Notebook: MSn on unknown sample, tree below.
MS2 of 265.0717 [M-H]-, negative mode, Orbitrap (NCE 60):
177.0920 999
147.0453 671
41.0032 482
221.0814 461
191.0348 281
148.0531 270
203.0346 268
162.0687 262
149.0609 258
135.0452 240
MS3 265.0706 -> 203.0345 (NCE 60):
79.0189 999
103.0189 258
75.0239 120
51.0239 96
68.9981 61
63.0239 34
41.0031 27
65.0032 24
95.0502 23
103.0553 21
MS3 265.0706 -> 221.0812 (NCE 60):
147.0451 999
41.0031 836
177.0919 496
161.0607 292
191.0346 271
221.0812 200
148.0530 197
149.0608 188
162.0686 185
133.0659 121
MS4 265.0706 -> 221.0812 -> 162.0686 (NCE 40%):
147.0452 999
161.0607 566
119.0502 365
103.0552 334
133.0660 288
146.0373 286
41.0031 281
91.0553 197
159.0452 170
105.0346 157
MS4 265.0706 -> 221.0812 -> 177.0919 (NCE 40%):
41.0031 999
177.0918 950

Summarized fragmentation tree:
C13H13O6- -(C2H6O2)-> C11H7O4-
C13H13O6- -(CO2)-> C12H13O4- -(C2H3O2)-> C10H10O2-
C13H13O6- -(CO2)-> C12H13O4- -(CO2)-> C11H13O2-
Q: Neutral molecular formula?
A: C13H14O6
Q: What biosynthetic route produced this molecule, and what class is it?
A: Shikimates and Phenylpropanoids > Coumarins
Q: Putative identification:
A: Dihydrocitrinone
Q: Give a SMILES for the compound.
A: c12c(C)c(O)c(C(=O)O)c(O)c1C(=O)OC(C)C2C
